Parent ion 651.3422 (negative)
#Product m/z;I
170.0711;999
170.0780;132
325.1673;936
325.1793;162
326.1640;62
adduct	[2M-H]-
formula	C18H22N4O2
groups	urea; benzene ring; pyrimidine
smiles	CC(NC(=O)Nc1cnc(-c2ccccc2)nc1)C1CCOCC1
instrument	Bruker timsTOF Pro 2
collision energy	40 eV
ccs	266.9
